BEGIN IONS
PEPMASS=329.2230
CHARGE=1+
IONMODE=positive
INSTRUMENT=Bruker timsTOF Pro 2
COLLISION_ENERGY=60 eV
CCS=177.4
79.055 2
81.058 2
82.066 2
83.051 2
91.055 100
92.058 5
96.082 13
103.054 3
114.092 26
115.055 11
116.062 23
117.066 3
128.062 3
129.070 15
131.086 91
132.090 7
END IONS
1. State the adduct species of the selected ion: [M+H]+
2. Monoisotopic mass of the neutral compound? 328.2151
3. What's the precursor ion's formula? C20H29N2O2+
4. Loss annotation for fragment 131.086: C10H18N2O2
5. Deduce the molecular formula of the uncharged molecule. C20H28N2O2
6. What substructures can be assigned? amide; alcohol; tertiary amine; benzene ring; piperidine
7. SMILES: O=C(NC1CC1)C(O)C1CCN(C2CCCc3ccccc32)CC1
